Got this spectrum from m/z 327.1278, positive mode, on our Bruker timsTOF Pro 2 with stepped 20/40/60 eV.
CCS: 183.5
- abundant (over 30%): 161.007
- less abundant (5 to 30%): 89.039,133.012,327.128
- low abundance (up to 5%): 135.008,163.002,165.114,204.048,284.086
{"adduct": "[M+H]+", "formula": "C17H18N4OS", "smiles": "Cn1cc(N2CCN(C(=O)c3cc4ccccc4s3)CC2)cn1"}
